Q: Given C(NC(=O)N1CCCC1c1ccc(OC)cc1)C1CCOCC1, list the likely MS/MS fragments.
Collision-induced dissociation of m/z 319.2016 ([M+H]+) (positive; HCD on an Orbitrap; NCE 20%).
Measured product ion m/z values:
strong (>30%): 70.065 [C4H8N+] 204.102 [C12H14NO2+]
medium (5-30%): 97.065 [C6H9O+] 135.044 161.096 [C11H13O+] 178.123 [C11H16NO+]
weak (<5%): 206.130 211.144 [C11H19N2O2+] 223.125 319.203 [C18H27N2O3+]
